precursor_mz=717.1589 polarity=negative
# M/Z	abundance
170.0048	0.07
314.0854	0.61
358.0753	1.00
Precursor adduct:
[2M-H]-
State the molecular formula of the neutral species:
C18H17NO5S
Ion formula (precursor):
C36H33N2O10S2-
What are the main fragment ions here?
358.0753 C18H16NO5S-, 314.0854 C17H16NO3S-
Suggested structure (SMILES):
COc1cc(C(=O)O)ccc1S(=O)(=O)N1CC2(CC2)c2ccccc21
Instrument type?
Bruker timsTOF Pro 2
Collision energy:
40 eV
Collision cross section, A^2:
246.5
